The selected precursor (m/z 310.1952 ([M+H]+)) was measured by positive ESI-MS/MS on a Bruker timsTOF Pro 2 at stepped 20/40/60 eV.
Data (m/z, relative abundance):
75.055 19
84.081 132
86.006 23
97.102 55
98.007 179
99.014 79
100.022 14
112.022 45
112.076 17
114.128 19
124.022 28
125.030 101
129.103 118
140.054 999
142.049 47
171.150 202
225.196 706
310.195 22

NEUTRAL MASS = 309.1875
PRECURSOR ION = C16H28N3OS+
FRAGMENTS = 225.196 C13H25N2O+, 171.150 C9H19N2O+, 140.054 C7H10NS+, 129.103 C6H13N2O+, 125.030 C6H7NS+, 112.022 C5H6NS+, 97.102 C7H13+, 84.081 C5H10N+
FORMULA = C16H27N3OS
RDBE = 5
GROUPS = amide, secondary amine, thiazole
SMILES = CCC(C)(NCC(=O)NC1CCCCC1C)c1nccs1
